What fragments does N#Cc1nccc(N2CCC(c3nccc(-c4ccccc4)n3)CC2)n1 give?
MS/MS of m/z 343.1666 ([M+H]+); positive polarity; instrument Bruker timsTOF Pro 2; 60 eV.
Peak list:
77.0394|8 C6H5+;103.0547|42;104.0249|10 C5H2N3+;106.0406|4 C5H4N3+;115.0548|4;117.0451|8 C7H5N2+;130.0655|3 C9H8N+;133.0512|14 C6H5N4+;157.0765|4 C10H9N2+;167.0732|12 C12H9N+;168.0792|9 C12H10N+;170.0827|6 C11H10N2+;183.0922|5 C12H11N2+;193.0766|27 C13H9N2+;194.0842|76 C13H10N2+;195.0916|61 C13H11N2+;197.1073|6 C13H13N2+;207.0920|100 C14H11N2+;221.1075|13 C15H13N2+;223.1234|20 C15H15N2+
